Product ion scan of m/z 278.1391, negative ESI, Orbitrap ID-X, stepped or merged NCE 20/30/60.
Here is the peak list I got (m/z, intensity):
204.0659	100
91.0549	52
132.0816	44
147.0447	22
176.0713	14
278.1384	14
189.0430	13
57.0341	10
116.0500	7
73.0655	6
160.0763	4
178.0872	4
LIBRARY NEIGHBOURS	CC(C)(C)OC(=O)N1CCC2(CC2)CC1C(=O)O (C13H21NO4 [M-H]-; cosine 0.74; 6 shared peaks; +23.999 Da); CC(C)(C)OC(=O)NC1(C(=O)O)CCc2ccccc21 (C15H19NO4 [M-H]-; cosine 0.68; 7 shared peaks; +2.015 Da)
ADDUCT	[M-H]-
CANDIDATE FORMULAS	C9H22N5O3P (+1.3 ppm), C16H22FNS (+2.4 ppm), C15H21NO4 (-2.4 ppm), C8H18FN7O3 (+3.1 ppm); 7 CHNOPSFCl formulas within 5 ppm
FORMULA	C15H21NO4
PRECURSOR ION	C15H20NO4-
FRAGMENTS	204.0659 C11H10NO3-; 176.0713 C10H10NO2-; 147.0447 C9H7O2-; 132.0816 C9H10N-; 91.0549 C7H7-
SMILES	CN(C(=O)OC(C)(C)C)C(Cc1ccccc1)C(=O)O
NAME	Boc-N-Me-Phe-OH
